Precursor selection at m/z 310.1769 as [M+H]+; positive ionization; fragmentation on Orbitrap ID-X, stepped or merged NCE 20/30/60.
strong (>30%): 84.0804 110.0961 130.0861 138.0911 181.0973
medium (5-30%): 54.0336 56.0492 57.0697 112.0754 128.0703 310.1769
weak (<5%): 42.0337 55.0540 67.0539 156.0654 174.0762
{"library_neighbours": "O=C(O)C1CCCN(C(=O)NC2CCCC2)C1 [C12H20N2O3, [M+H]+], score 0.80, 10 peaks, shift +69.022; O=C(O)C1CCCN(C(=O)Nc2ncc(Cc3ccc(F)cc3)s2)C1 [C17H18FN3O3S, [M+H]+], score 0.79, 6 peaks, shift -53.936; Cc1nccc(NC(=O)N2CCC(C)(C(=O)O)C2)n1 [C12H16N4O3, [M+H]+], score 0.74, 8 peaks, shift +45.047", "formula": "C15H23N3O4", "precursor_ion": "C15H24N3O4+", "smiles": "C(=O)(O)C1CCCN(C(=O)NCc2nc(C(C)(C)C)co2)C1"}
